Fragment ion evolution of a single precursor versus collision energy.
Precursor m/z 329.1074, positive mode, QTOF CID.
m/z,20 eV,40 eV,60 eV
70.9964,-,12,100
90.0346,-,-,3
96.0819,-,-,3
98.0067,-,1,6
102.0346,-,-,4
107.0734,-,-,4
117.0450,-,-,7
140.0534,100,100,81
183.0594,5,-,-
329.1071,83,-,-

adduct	[M+H]+
formula	C16H16N4O2S
name	N'-(4-cyanophenyl)-N-{[2-(propan-2-yl)-1,3-thiazol-4-yl]methyl}ethanediamide
smiles	CC(C)c1nc(CNC(=O)C(=O)Nc2ccc(C#N)cc2)cs1
